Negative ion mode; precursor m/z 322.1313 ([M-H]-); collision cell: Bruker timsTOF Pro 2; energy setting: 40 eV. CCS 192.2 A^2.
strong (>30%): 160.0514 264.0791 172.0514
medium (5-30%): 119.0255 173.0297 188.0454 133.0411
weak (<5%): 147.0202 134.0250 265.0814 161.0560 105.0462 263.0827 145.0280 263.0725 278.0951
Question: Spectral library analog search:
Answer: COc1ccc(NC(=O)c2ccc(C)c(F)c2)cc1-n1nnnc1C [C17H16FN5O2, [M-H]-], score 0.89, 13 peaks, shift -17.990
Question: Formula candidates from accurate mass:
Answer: C17H17N5O2 (+1.1 ppm), C12H20F3N5S (-1.8 ppm), C12H18ClN9 (+3.7 ppm), C16H22ClN3O2 (-4.6 ppm); 34 CHNOPSFCl formulas within 10 ppm
Question: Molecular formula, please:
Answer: C17H17N5O2
Question: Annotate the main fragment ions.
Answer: 172.0514 C9H6N3O-, 160.0514 C8H6N3O-
Question: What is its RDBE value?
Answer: 12
Question: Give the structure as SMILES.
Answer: COc1ccc(NC(=O)c2cccc(C)c2)cc1-n1nnnc1C
